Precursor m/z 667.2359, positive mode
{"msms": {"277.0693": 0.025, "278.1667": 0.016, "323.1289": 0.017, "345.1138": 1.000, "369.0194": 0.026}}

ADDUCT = [2M+Na]+
FORMULA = C15H16F2N4O2
INSTRUMENT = Bruker timsTOF Pro 2
COLLISION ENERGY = stepped 20/40/60 eV
CCS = 238.2
